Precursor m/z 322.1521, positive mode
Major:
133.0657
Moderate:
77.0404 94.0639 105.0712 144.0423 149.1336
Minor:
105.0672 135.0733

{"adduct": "[M+Na]+", "neutral_mass": "299.1634", "formula": "C17H21N3O2", "precursor_ion": "C17H21N3NaO2+", "fragments": "144.0423 C7H7NNaO+; 133.0657 C9H9O+; 105.0712 C8H9+; 94.0639 C6H8N+; 77.0404 C6H5+", "diagnostic_ions": "77.0404 = phenyl", "smiles": "Cc1ccc(C)c(C(=O)NC(C)(c2noc(C)n2)C2CC2)c1", "name": "N-[1-cyclopropyl-1-(5-methyl-1,2,4-oxadiazol-3-yl)ethyl]-2,5-dimethylbenzamide", "instrument": "Bruker timsTOF Pro 2", "collision_energy": "40 eV", "ccs": "182.4"}
